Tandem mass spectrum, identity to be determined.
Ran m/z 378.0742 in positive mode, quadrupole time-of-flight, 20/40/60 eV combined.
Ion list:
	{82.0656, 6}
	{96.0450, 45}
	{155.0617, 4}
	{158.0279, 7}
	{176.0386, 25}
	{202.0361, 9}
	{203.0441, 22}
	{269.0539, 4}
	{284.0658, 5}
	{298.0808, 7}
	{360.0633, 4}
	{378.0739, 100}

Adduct [M+H]+ -> M = 378.0742 - 1.0073 = 377.0669 Da
Formula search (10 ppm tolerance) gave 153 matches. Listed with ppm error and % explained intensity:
C13H13F2N3O8 -0.4 ppm, 100%
C17H8FN7O3 -0.9 ppm, 100%
C17H16NO7P +1.3 ppm, 100%
C12H8F5N7O2 +2.5 ppm, 100%
C14H14F3N3O4S +3.2 ppm, 100%
Fragment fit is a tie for C14H14F3N3O4S and C13H13F2N3O8. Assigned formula C14H14F3N3O4S (+3.2 ppm, RDBE 8).
Peak-by-peak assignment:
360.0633 C14H13F3N3O3S+, loss of water (H2O)
298.0808 C13H11F3N3O2+, loss of CH4O2S
269.0539 C12H8F3N2O2+, loss of C2H7NO2S
82.0656 C5H8N+, loss of C9H7F3N2O4S
For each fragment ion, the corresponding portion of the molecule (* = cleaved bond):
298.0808 *CNCC(*)Cc1nc(-c2ccccc2OC(F)(F)F)no1
269.0539 *CC(*)Cc1nc(-c2ccccc2OC(F)(F)F)no1
What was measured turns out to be FC(F)(F)Oc1ccccc1-c1noc(CC2CNCCS2(=O)=O)n1, i.e. C14H14F3N3O4S.
